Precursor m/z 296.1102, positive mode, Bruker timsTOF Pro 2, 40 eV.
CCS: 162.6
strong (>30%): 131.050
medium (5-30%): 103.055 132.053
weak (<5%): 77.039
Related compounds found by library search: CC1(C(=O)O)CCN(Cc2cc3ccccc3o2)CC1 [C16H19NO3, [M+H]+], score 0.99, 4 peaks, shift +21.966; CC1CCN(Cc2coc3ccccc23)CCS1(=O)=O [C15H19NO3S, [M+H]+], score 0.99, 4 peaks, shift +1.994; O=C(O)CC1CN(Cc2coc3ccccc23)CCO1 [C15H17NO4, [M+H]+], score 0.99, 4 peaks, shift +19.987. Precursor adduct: [M+H]+. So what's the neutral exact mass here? 295.1020. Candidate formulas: C15H15F2NO3 (+3.1 ppm), C9H17F4NO5 (-4.6 ppm), C9H18ClN5O4 (-6.1 ppm), C14H17NO6 (-9.0 ppm); 32 CHNOPSFCl formulas within 10 ppm. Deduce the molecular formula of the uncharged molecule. C15H15F2NO3. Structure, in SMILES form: c1cccc2occ(CN3CCC(C(=O)O)C(F)(F)C3)c12.
